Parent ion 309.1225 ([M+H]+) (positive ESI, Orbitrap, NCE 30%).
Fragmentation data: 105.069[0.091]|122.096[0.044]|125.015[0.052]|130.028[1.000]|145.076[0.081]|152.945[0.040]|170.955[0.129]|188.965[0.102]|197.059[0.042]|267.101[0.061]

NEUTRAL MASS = 308.1161
FORMULA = C18H16N2O3
RDBE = 12
GROUPS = ester, amide, nitrile, benzene ring
SMILES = N#Cc1cccc(C(=O)OCC(=O)NCCc2ccccc2)c1
